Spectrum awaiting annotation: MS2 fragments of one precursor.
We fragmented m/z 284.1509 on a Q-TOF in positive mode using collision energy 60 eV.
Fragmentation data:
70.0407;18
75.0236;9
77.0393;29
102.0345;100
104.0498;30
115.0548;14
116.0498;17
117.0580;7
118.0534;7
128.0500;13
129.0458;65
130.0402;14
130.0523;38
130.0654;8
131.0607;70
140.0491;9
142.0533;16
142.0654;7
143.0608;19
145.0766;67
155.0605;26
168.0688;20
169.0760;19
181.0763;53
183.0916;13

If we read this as [M+H]+, the neutral should be 284.1509 - 1.0073 = 283.1436 Da.
Of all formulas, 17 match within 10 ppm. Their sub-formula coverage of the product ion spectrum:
C7H19ClFN9 +0.1 ppm, 40%
C15H17N5O +1.1 ppm, 100%
C12H18FN5O2 -2.9 ppm, 75%
C13H22N3O2P -4.7 ppm, 65%
Preferred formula C15H17N5O -- +1.1 ppm, RDBE 10, strongest fragment support.
Assign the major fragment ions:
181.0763 C12H9N2+, loss of C3H9N3O
145.0766 C9H9N2+, loss of C6H9N3O
131.0607 C8H7N2+, loss of C7H11N3O
129.0458 C8H5N2+, loss of C7H13N3O
102.0345 C7H4N+, loss of C8H14N4O
Parts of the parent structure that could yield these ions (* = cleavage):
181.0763 *C1(*)CCCN(c2ccc(C#N)cc2)C1
102.0345 *c1ccc(C#N)cc1
The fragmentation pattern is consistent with N#Cc1ccc(N2CCCC(O)(Cn3ccnn3)C2)cc1, formula C15H17N5O.
